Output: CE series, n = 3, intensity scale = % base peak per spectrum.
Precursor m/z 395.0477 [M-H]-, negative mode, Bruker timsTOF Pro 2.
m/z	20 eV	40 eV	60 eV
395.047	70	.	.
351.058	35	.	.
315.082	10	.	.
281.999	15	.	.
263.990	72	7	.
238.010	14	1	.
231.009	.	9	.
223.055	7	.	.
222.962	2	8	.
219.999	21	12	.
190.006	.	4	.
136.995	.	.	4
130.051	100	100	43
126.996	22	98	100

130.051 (C5H8NO3-) rules the low-energy spectrum, and 126.996 (C6H4ClO-) rules the high-energy one.
Q: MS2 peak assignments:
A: 351.058 C16H16ClN2O3S-; 263.990 C12H7ClNO2S-; 238.010 C11H9ClNOS-; 219.999 C11H7ClNS-; 130.051 C5H8NO3-; 126.996 C6H4ClO-
Q: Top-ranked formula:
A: C17H17ClN2O5S
Q: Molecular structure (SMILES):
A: c1sc(COc2ccc(Cl)cc2)nc1CC(=O)N1CCOCC1C(=O)O
